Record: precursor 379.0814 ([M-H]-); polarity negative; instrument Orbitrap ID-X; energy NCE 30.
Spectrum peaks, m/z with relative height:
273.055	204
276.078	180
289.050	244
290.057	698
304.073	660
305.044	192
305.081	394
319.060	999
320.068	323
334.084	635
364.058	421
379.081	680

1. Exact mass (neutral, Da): 380.0896
2. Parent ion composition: C21H15O7-
3. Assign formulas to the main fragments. 319.060 C19H11O5-; 304.073 C19H12O4-; 290.057 C18H10O4-
4. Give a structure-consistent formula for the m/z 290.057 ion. C18H10O4-
5. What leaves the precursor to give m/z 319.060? C2H4O2
6. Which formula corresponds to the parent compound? C21H16O7
7. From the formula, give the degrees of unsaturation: 14
8. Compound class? Lignans, neolignans and related compounds > Arylnaphthalene lignans
9. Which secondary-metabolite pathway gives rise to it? Shikimates and Phenylpropanoids > Lignans > Arylnaphthalene and aryltetralin lignans
10. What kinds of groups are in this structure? lactone, phenol, methoxy, benzene ring
11. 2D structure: COc1cc2c(O)c3c(c(-c4ccc5c(c4)OCO5)c2cc1OC)C(=O)OC3
12. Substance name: Diphyllin
13. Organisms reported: Cleistanthus collinus, Justicia procumbens, Taiwania cryptomerioides and others
